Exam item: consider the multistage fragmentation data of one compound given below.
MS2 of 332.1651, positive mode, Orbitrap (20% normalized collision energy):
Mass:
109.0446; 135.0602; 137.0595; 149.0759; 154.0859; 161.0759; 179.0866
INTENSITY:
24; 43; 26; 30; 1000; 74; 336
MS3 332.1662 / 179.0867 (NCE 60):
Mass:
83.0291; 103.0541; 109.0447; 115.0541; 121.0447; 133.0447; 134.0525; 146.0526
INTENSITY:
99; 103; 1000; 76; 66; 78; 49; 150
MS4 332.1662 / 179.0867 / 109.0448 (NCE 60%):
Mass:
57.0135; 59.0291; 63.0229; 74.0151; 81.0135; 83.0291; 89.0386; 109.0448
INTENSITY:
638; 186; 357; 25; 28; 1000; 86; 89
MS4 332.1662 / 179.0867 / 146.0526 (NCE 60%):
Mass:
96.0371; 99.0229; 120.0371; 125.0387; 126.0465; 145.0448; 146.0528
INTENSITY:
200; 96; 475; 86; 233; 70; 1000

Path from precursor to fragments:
C19H23FNO3+, minus C8H11NO2 gives C11H12FO+, minus C4H6O gives C7H6F+
C19H23FNO3+, minus C8H11NO2 gives C11H12FO+, minus CH5O gives C10H7F+
- What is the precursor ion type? [M+H]+
- What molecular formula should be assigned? C19H22FNO3
- Structure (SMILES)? c1(F)cccc(C2(NC(=O)c3occc3C(C)C)CCOCC2)c1
